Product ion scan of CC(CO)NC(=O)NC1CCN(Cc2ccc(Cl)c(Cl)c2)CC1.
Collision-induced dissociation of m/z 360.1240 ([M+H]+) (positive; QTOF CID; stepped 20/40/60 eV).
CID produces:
abundant (above 30% of base peak): 158.977 [C7H5Cl2+] 242.051 [C12H14Cl2N+] 285.057 [C13H15Cl2N2O+] 360.125 [C16H24Cl2N3O2+]. less abundant (5-30%): 259.077 [C12H17Cl2N2+]. low abundance (below 5%): 123.000 [C7H4Cl+].
Ion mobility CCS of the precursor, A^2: 185.4
